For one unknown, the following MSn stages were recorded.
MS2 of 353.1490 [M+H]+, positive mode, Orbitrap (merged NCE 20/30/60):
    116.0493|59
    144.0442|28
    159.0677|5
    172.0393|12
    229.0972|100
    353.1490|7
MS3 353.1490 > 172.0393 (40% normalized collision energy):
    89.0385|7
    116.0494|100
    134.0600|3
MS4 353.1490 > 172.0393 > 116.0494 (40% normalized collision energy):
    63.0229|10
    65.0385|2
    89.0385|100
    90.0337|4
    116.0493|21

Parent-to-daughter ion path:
C20H21N2O4+ -(C10H15NO2)-> C10H6NO2+ -(C2O2)-> C8H6N+
- Molecular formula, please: C20H20N2O4
- In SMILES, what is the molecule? COc1ccccc1OCCN(C)C(=O)c1cc(=O)[nH]c2ccccc12
